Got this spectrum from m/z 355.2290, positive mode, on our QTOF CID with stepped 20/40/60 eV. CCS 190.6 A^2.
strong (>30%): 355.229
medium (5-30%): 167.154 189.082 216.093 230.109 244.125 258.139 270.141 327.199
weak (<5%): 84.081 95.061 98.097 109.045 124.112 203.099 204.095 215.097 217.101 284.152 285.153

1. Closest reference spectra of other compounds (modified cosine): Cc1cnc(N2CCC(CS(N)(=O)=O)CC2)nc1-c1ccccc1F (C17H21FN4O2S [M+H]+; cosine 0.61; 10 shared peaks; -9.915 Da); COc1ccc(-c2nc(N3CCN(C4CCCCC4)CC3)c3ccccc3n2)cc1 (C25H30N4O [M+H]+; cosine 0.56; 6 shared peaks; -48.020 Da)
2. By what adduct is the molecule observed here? [M+H]+
3. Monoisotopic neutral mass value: 354.2220
4. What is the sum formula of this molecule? C21H27FN4
5. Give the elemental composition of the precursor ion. C21H28FN4+
6. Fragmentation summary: 230.109 C13H13FN3+, 216.093 C12H11FN3+, 189.082 C11H10FN2+
7. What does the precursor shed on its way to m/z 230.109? C8H15N
8. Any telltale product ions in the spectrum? 109.045 = fluorobenzyl
9. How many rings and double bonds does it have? 10
10. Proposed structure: CC1CN(c2ccnc(Cc3ccc(F)cc3)n2)CCN(C2CCC2)C1
